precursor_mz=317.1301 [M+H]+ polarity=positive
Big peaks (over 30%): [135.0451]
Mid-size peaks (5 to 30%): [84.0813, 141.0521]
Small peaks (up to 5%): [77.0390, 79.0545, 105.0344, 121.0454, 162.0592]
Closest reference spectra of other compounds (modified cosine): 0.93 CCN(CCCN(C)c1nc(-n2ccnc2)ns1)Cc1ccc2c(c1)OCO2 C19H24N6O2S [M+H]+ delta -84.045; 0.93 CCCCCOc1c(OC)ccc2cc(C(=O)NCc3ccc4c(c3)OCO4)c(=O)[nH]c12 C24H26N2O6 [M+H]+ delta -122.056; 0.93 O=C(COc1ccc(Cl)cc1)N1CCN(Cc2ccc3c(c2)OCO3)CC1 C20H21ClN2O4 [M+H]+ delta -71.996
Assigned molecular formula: C17H17FN2O3
Ion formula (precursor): C17H18FN2O3+
Identify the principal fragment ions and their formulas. 162.0592 C9H7FN2+; 79.0545 C6H7+; 77.0390 C6H5+
What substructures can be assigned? amide; tertiary amine; benzene ring; aryl fluoride
In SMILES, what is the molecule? CN(Cc1ccc2c(c1)OCO2)C(C(N)=O)c1ccc(F)cc1
Which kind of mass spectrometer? Bruker timsTOF Pro 2
Collision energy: 40 eV
Collision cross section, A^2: 172.4
